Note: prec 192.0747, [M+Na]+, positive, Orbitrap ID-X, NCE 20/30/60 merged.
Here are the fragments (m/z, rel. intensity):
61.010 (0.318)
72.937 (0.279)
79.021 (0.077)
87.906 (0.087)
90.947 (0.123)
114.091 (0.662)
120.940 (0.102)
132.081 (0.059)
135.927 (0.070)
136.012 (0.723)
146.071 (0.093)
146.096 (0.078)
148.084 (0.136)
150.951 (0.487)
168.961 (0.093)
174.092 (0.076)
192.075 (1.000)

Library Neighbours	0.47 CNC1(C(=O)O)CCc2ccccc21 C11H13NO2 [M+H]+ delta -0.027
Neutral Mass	169.0851
Candidate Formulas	C7H11N3O2 (+2.1 ppm), C4H12FN3O3 (-4.7 ppm)
Formula	C7H11N3O2
Precursor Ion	C7H11N3NaO2+
Fragments	148.084 C6H11N3Na+, 136.012 C3H3N3NaO2+
Smiles	CC(C)(C)n1cc(C(=O)O)nn1
